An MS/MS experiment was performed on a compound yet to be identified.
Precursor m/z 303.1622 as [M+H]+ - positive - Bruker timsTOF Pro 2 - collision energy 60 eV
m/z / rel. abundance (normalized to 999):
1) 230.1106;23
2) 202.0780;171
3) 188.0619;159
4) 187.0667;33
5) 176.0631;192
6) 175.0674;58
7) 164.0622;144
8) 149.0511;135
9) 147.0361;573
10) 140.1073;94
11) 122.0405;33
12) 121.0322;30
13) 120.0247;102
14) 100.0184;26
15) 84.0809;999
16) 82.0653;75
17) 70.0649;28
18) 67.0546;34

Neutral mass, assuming [M+H]+: 303.1622 - 1.0073 = 302.1549 Da.
Taking C16H19FN4O from the 24 candidates at 10 ppm (+2.1 ppm error, RDBE 9).
Peak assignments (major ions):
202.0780 C11H9FN3+, loss of C5H11NO
188.0619 C10H7FN3+, loss of C6H13NO
176.0631 C9H7FN3+, loss of C7H13NO
164.0622 C8H7FN3+, loss of C8H13NO
149.0511 C8H6FN2+, loss of C8H14N2O
147.0361 C8H4FN2+, loss of C8H16N2O
84.0809 C5H10N+, loss of C11H10FN3O; tetrahydropyridinium (piperidine type)
Annotation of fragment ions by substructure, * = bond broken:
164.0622 *N(*)c1ncnc2ccc(F)cc12
149.0511 *c1ncnc2ccc(F)cc12
147.0361 *c1ncnc2ccc(F)cc12
84.0809 *C1CCCN(*)C1
Formula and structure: C16H19FN4O; CCC(=O)NC1CCCN(c2ncnc3ccc(F)cc23)C1
